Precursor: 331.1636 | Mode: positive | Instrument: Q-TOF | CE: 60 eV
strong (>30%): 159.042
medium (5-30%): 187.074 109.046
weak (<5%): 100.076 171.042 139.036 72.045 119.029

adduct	[M+H]+
formula	C16H21F3N2O2
smiles	CN(C)C(=O)CCNC(=O)C(C)(C)c1cccc(C(F)(F)F)c1
name	N-[2-(dimethylcarbamoyl)ethyl]-2-methyl-2-[3-(trifluoromethyl)phenyl]propanamide
